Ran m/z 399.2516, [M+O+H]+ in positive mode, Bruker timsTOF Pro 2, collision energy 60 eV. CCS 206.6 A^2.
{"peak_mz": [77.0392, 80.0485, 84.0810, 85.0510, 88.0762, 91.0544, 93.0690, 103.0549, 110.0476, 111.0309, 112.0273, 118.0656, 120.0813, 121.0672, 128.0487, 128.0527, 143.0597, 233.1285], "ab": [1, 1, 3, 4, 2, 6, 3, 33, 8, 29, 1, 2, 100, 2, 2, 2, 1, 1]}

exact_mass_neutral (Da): 382.2481
The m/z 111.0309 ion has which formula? C3H3N4O+
Which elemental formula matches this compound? C21H30N6O
Structure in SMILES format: O=C(Nc1ncn(C2CCCCC2)n1)NC(CN1CCCC1)c1ccccc1
Which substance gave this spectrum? 3-(1-cyclohexyl-1H-1,2,4-triazol-3-yl)-1-[1-phenyl-2-(pyrrolidin-1-yl)ethyl]urea
